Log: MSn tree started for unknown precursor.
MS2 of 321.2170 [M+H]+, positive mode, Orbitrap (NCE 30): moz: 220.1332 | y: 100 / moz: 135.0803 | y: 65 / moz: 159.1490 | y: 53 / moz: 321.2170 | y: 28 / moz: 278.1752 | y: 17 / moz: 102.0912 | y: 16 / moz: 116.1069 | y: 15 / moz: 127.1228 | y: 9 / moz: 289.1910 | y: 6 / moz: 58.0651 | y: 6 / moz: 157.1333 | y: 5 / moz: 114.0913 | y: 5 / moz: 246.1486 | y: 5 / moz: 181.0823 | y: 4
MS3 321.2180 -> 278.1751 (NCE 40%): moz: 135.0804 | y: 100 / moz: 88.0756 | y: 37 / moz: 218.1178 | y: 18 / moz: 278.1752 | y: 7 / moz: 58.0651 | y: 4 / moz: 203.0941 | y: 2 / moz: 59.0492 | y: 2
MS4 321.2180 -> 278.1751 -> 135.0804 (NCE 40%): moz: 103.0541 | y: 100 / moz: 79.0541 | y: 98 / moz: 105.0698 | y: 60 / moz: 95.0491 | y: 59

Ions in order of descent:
C18H29N2O3+ -(C2H5N)-> C16H24NO3+ -(C7H13NO2)-> C9H11O+
Identify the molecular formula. C18H28N2O3
Proposed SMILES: COCCN1CCCN(C(=O)C(C)c2cccc(OC)c2)CC1
Putative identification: 1-[4-(2-methoxyethyl)-1,4-diazepan-1-yl]-2-(3-methoxyphenyl)propan-1-one
